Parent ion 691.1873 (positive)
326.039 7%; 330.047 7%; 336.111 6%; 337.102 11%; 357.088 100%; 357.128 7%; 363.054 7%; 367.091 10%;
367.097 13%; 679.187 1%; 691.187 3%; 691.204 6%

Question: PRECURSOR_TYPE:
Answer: [2M+Na]+
Question: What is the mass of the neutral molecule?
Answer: 334.0987
Question: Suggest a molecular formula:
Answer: C16H18N2O4S
Question: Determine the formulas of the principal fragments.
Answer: 357.088 C16H18N2NaO4S+
Question: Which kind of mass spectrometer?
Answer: Bruker timsTOF Pro 2
Question: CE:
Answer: 20 eV
Question: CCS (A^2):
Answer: 236.5
